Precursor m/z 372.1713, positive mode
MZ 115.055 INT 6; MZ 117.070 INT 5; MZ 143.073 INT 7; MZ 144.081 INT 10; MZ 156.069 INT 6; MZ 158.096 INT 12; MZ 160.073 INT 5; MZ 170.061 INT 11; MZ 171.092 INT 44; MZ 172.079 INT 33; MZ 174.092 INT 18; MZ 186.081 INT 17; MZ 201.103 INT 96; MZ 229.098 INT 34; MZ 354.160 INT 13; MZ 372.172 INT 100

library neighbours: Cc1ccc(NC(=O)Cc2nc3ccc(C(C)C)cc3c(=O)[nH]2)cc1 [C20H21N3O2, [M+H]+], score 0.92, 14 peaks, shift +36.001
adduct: [M+H]+
neutral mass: 371.1634
candidate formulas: C23H21N3O2 (+1.7 ppm), C12H29N5O4S2 (-5.6 ppm), C12H27ClFN7OS (-8.1 ppm), C14H31Cl2N5S (-10.0 ppm); 72 CHNOPSFCl formulas within 10 ppm
formula: C23H21N3O2
precursor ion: C23H22N3O2+
fragments: 354.160 C23H20N3O+, 229.098 C13H13N2O2+, 201.103 C12H13N2O+, 186.081 C11H10N2O+, 171.092 C11H11N2+, 170.061 C11H8NO+, 158.096 C11H12N+, 144.081 C10H10N+
groups: amide; benzene ring; pyrimidine
smiles: CC(C)c1ccc2nc(CC(=O)Nc3cccc4ccccc34)[nH]c(=O)c2c1
instrument: Bruker timsTOF Pro 2
collision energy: stepped 20/40/60 eV
ccs: 197.9
